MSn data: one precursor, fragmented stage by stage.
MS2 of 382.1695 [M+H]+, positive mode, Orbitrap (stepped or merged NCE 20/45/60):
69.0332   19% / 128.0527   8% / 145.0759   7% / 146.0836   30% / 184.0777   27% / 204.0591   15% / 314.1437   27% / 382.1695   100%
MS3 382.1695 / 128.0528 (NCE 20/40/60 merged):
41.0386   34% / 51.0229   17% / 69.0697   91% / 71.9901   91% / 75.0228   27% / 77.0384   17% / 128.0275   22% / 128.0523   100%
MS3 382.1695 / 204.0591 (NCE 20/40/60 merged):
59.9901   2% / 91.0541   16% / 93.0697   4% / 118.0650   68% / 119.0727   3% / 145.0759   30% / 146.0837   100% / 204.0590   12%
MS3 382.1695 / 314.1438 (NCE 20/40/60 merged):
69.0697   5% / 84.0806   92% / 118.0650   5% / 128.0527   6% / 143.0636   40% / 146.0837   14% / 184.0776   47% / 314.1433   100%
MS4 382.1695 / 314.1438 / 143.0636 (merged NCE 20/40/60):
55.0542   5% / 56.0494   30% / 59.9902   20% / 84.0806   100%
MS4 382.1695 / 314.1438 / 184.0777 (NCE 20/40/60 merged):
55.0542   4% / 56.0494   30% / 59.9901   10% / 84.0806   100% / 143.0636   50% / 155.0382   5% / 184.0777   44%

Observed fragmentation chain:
C20H24N5OS+, minus C4H4O gives C16H20N5S+
{"formula": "C20H23N5OS", "name": "N-[6-(4-METHYLPHENYL)-2-(PIPERIDIN-1-YL)IMIDAZO[2,1-B][1,3,4]THIADIAZOL-5-YL]CYCLOPROPANECARBOXAMIDE", "smiles": "Cc1ccc(-c2nc3sc(N4CCCCC4)nn3c2NC(=O)C2CC2)cc1"}
